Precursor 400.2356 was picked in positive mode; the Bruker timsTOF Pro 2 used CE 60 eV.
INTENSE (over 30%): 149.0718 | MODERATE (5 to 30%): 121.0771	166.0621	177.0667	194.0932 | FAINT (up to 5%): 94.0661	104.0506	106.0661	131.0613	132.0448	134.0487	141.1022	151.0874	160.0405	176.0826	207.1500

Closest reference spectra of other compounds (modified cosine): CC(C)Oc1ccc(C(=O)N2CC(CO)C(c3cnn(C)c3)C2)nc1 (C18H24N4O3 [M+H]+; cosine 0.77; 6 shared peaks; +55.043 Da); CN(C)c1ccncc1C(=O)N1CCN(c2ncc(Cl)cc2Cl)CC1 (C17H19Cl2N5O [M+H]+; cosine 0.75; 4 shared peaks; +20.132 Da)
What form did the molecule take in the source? [M+H]+
Q: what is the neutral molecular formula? C21H29N5O3
Which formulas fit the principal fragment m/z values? 207.1500 C12H19N2O+, 194.0932 C9H12N3O2+, 177.0667 C9H9N2O2+, 166.0621 C7H8N3O2+, 149.0718 C8H9N2O+, 121.0771 C7H9N2+, 106.0661 C7H8N+, 94.0661 C6H8N+
Which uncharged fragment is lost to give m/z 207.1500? C9H11N3O2
Identify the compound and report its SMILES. O=C(NC1CCC(N2CCN3C(=O)CCC3C2)C1)c1cc(O)nc2c1CCCN2
